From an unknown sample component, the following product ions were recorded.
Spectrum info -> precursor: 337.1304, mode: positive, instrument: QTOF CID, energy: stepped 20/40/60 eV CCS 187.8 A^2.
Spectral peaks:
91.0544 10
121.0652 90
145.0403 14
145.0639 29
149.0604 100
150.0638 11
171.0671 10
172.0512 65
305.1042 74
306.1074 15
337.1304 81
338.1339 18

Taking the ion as [M+H]+, the neutral mass is 337.1304 - 1.0073 = 336.1231 Da.
Candidates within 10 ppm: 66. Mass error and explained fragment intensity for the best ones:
C15H17FN4O4 -0.8 ppm, 75%
C10H18ClFN8O2 +1.8 ppm, 88%
C9H18FN8O3P +2.3 ppm, 85%
C18H16N4O3 +2.6 ppm, 90%
C13H17ClN8O +5.2 ppm, 73%
Chosen: C18H16N4O3. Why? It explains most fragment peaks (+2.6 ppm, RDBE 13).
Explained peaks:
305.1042 C17H13N4O2+, loss of methanol (CH4O)
172.0512 C9H6N3O+, loss of C9H11NO2
171.0671 C9H7N4+, loss of C9H10O3
149.0604 C9H9O2+, loss of C9H8N4O
121.0652 C8H9O+, loss of C10H8N4O2
91.0544 C7H7+, loss of C11H10N4O3; benzyl/tropylium
Fragment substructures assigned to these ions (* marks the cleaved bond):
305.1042 *C(=O)c1ccc(CNC(=O)c2ccc(-n3cncn3)cc2)cc1
172.0512 *C(=O)c1ccc(-n2cncn2)cc1
149.0604 *Cc1ccc(C(=O)OC)cc1
121.0652 *Cc1ccc(C(*)=O)cc1
Output: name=methyl 4-({[4-(1H-1,2,4-triazol-1-yl)phenyl]formamido}methyl)benzoate; formula=C18H16N4O3; smiles=C(=O)(NCc1ccc(C(=O)OC)cc1)c1ccc(-n2cncn2)cc1
